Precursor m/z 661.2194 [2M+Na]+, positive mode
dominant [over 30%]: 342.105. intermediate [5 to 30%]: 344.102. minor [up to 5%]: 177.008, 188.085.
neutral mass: 319.1155
formula: C16H18FN3OS
groups: urea; benzene ring; thiazole; aryl fluoride
smiles: c1(CN(C(=O)NCc2nc(C)cs2)C2CC2)ccccc1F
instrument: Bruker timsTOF Pro 2
collision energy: 40 eV
ccs: 244.0
